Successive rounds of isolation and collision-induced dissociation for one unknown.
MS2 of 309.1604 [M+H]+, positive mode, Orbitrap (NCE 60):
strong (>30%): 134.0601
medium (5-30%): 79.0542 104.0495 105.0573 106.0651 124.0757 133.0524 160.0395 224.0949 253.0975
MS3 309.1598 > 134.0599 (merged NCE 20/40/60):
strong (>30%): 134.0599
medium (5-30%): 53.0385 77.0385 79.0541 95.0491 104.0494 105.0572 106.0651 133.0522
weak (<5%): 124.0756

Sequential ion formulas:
C19H21N2O2+ -(C11H13NO)-> C8H8NO+
{"formula": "C19H20N2O2", "smiles": "CCCCN(C(=O)c1cc2nc(C)ccc2o1)c1ccccc1"}
